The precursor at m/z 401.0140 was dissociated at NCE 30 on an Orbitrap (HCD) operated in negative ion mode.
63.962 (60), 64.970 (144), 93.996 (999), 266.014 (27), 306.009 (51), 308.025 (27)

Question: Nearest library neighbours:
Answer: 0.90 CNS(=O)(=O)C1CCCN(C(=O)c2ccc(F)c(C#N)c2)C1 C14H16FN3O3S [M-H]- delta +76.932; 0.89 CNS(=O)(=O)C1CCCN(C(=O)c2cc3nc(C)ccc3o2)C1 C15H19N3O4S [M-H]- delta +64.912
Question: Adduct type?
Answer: [M-H]-
Question: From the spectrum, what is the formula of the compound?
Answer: C16H16Cl2N2O4S
Question: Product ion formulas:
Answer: 306.009 C15H10Cl2NO2-; 93.996 CH4NO2S-; 64.970 HO2S-; 63.962 O2S-
Question: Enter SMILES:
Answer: CNS(=O)(=O)c1cc(C(=O)N2CCc3c(Cl)cc(Cl)cc3C2)c(C)o1
